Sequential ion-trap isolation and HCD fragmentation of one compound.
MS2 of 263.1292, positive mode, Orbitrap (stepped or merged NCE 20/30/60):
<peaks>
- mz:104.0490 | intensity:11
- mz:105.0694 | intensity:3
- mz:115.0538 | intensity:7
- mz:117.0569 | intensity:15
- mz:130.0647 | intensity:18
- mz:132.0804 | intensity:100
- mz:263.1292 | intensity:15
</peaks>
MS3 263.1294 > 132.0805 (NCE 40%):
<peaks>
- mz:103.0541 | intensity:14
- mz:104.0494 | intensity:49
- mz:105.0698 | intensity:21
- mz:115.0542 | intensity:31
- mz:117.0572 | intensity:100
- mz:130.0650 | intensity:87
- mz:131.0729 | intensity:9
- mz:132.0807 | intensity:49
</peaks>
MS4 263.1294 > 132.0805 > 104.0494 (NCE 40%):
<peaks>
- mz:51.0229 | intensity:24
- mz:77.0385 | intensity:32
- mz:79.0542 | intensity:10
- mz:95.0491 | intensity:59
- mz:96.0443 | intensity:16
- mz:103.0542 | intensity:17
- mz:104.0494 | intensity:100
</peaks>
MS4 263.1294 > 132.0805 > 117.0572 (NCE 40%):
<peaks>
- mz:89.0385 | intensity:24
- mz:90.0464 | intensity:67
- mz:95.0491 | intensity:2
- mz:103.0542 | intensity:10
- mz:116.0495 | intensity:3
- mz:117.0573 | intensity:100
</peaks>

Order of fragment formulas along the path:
C16H15N4+ -(C7H5N3)-> C9H10N+ -(C2H4)-> C7H6N+
C16H15N4+ -(C7H5N3)-> C9H10N+ -(CH3)-> C8H7N+
adduct: [M+H]+
formula: C16H14N4
smiles: N1(c2cccc(C#N)n2)CCC=C(c2ccncc2)C1
